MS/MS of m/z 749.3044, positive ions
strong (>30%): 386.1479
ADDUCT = [2M+Na]+
FORMULA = C21H21N3O3
PRECURSOR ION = C42H42N6NaO6+
FRAGMENTS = 386.1479 C21H21N3NaO3+
INSTRUMENT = Bruker timsTOF Pro 2
COLLISION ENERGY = 60 eV
CCS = 265.5
